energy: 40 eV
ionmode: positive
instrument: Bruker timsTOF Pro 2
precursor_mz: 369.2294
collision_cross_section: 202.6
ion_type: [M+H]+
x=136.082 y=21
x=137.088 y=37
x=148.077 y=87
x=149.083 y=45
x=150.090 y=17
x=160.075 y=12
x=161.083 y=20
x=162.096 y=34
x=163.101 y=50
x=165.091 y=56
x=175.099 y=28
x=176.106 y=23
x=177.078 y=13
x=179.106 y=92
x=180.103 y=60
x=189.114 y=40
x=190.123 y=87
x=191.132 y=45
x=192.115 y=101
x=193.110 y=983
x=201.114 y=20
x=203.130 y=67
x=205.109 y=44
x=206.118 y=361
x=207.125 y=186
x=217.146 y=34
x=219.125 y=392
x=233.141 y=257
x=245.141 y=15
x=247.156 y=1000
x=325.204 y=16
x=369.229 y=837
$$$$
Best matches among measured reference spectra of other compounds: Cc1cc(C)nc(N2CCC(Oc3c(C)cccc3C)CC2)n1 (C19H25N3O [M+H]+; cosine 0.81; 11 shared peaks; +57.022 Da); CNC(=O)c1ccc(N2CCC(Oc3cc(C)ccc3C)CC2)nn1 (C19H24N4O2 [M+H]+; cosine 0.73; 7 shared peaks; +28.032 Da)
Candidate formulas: C21H28N4O2 (+2.4 ppm), C20H33ClN2O2 (-2.5 ppm), C15H30F2N4O4 (-3.8 ppm), C16H34FN2O4P (-5.2 ppm), C21H33FO2S (+9.8 ppm); 40 CHNOPSFCl formulas within 10 ppm
Empirical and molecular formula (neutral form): C21H28N4O2
What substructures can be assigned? benzene ring, piperidine, morpholine, pyrimidine
Name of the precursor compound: 4-{6-[4-(3,4-dimethylphenoxy)piperidin-1-yl]pyrimidin-4-yl}morpholine
What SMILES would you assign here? C1CN(c2cc(N3CCOCC3)ncn2)CCC1Oc1ccc(C)c(C)c1
